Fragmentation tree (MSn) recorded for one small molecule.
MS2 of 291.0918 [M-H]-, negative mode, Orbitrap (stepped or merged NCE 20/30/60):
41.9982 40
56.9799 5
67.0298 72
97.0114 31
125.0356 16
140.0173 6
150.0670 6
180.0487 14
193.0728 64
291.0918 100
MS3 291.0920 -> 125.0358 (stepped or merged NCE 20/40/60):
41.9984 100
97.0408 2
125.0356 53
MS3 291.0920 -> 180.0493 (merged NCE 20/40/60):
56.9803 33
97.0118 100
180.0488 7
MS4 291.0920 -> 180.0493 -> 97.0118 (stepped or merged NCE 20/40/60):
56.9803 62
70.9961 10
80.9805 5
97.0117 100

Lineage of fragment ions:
C13H15N4O2S- -(C8H10N2S)-> C5H5N2O2-
C13H15N4O2S- -(C4H5N3O)-> C9H10NOS- -(C4H5NO)-> C5H5S-
FORMULA: C13H16N4O2S
SMILES: Cc1csc(C(=O)NC(C)(Cn2cccn2)C(N)=O)c1
